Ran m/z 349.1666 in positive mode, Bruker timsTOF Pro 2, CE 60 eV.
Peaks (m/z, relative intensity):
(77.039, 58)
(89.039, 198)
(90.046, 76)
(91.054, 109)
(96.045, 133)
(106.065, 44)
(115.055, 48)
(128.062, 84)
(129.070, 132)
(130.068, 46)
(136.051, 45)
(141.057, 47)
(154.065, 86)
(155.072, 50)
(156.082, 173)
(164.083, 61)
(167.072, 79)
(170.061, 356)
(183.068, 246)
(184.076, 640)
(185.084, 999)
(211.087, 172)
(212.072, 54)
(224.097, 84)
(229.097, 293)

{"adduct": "[M+H]+", "formula": "C20H20N4O2", "smiles": "c1c(C(=O)Nc2[nH]nc(C3CC3)c2C)ccc(C)c1Oc1ccncc1"}
